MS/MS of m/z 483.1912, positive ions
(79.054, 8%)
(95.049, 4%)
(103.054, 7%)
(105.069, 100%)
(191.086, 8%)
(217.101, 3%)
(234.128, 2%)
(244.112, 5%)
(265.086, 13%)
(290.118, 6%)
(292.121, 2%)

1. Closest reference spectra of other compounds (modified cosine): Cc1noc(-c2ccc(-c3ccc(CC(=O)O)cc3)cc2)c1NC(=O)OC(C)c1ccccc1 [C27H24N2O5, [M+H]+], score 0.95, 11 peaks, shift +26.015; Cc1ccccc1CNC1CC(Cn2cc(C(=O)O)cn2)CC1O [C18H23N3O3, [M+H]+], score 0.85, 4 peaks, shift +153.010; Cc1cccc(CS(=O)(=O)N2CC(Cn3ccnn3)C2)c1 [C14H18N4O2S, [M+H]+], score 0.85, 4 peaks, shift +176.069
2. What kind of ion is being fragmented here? [M+H]+
3. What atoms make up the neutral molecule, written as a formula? C29H26N2O5
4. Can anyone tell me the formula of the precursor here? C29H27N2O5+
5. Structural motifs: carboxylic acid; carbamate; benzene ring
6. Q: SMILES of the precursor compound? Cc1noc(-c2ccc(-c3ccc(C4(C(=O)O)CC4)cc3)cc2)c1NC(=O)OC(C)c1ccccc1
7. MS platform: Orbitrap ID-X
8. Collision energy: NCE 60%
